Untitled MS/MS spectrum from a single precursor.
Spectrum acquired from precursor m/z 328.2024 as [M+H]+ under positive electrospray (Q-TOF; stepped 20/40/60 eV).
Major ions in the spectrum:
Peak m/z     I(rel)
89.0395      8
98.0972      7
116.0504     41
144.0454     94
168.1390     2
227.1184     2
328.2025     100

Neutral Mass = 327.1947
Precursor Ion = C19H26N3O2+
Fragments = 144.0454 C9H6NO+; 116.0504 C8H6N+; 98.0972 C6H12N+
Formula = C19H25N3O2
Rdbe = 9
Groups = amide, tertiary amine, pyridine, piperidine
Smiles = O=C(NC1CCN(CC2CCOC2)CC1)c1cc2ccccn2c1
Name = N-{1-[(oxolan-3-yl)methyl]piperidin-4-yl}indolizine-2-carboxamide
